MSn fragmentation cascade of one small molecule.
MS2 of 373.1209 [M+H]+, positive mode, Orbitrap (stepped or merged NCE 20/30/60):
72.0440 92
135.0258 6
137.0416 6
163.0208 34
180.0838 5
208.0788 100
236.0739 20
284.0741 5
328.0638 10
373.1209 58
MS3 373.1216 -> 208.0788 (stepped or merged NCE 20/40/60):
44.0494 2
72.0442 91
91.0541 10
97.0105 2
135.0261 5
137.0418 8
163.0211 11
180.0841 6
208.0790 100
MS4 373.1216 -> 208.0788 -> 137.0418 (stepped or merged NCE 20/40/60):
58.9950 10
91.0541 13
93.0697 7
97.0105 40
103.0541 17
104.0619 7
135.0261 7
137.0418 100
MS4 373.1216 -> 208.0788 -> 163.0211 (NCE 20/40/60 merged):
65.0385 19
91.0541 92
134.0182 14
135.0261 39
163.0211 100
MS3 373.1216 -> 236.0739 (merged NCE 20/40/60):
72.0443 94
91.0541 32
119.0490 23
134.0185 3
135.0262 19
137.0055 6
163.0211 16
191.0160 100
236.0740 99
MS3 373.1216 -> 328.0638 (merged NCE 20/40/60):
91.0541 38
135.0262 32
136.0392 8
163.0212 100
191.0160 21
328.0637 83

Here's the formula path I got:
C19H21N2O4S+ -(C8H7NO3)-> C11H14NOS+ -(C3H5NO)-> C8H9S+
C19H21N2O4S+ -(C8H7NO3)-> C11H14NOS+ -(C2H7N)-> C9H7OS+
C19H21N2O4S+ -(C7H7NO2)-> C12H14NO2S+
C19H21N2O4S+ -(C2H7N)-> C17H14NO4S+
Question: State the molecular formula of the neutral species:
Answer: C19H20N2O4S
Question: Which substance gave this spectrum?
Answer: N5-(2H-1,3-BENZODIOXOL-5-YL)-N2,N2-DIMETHYL-4,5,6,7-TETRAHYDRO-1-BENZOTHIOPHENE-2,5-DICARBOXAMIDE
Question: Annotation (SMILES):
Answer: CN(C)C(=O)c1cc2c(s1)CCC(C(=O)Nc1ccc3c(c1)OCO3)C2
